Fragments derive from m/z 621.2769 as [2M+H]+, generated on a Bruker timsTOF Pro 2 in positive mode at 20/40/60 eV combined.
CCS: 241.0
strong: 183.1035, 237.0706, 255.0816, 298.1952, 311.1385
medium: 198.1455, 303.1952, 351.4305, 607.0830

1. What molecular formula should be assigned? C15H22N2O3S
2. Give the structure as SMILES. CC1CCCN(C(=O)c2cncs2)C1C(=O)OC(C)(C)C
